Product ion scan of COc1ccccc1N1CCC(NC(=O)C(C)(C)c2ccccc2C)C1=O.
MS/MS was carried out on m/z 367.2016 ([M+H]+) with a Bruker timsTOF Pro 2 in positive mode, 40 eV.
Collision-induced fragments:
strong (>30%): 105.070 133.102 136.076
medium (5-30%): 207.113
weak (<5%): 93.070 121.052 162.092 190.087
